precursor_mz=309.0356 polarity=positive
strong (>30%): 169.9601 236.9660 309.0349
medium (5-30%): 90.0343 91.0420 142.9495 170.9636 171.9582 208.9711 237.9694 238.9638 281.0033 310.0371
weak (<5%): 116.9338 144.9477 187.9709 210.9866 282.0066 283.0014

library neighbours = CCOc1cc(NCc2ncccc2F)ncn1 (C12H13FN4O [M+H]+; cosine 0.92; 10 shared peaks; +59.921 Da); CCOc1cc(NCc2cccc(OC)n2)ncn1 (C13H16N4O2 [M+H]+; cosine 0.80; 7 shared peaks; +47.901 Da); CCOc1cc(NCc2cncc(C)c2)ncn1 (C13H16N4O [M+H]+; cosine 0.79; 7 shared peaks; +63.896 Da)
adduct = [M+H]+
formula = C12H13BrN4O
fragments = 281.0033 C10H10BrN4O+; 169.9601 C6H5BrN+; 91.0420 C6H5N+; 90.0343 C6H4N+
smiles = CCOc1cc(NCc2cc(Br)ccn2)ncn1
name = N-[(4-bromopyridin-2-yl)methyl]-6-ethoxypyrimidin-4-amine
instrument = Bruker timsTOF Pro 2
collision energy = 20/40/60 eV combined
